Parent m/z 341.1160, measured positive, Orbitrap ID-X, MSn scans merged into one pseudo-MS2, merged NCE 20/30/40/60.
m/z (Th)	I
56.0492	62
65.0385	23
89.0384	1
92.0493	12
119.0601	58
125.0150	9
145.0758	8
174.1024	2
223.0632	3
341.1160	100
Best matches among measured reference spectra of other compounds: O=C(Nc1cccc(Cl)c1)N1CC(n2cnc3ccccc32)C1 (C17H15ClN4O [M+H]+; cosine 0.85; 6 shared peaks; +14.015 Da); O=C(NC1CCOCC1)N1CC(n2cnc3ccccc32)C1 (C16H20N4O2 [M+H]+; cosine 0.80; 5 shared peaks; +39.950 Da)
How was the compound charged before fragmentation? [M+H]+
Top-ranked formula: C18H17ClN4O
Composition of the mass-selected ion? C18H18ClN4O+
Give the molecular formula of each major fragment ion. 125.0150 C7H6Cl+; 119.0601 C7H7N2+; 56.0492 C3H6N+
Structure, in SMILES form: O=C(NCc1ccc(Cl)cc1)N1CC(n2cnc3ccccc32)C1
